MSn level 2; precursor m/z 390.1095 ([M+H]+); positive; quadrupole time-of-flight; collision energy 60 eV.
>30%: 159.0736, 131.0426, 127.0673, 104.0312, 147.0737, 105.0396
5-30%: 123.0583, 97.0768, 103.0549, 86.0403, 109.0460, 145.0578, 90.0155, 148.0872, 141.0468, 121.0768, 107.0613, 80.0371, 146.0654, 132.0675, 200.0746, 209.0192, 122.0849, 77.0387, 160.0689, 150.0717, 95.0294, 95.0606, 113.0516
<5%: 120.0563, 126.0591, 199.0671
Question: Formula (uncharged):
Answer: C16H18F3N3O3S
Question: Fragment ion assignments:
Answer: 209.0192 C6H7F2N2O2S+; 147.0737 C6H9F2N2+; 97.0768 C5H9N2+
Question: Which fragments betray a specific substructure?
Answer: 77.0387 = phenyl
Question: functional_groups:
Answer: sulfonamide, benzene ring, morpholine, pyrazole, aryl fluoride
Question: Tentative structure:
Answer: Cc1nn(C)c(S(=O)(=O)N2CCOCC2c2cccc(F)c2)c1C(F)F
